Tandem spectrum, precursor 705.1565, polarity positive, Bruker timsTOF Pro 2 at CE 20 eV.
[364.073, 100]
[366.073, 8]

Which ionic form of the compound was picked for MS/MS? [2M+Na]+
Assigned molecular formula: C17H15N3O3S
